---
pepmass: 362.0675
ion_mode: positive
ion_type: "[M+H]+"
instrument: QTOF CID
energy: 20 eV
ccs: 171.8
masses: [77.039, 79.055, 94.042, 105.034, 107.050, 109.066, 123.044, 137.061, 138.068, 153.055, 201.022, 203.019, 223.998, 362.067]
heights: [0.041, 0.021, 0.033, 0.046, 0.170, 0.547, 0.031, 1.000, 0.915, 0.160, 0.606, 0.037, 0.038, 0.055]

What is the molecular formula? C15H14F3NO4S
Canonical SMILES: c1(OC)ccc(OC)c(S(=O)(=O)Nc2ccccc2C(F)(F)F)c1
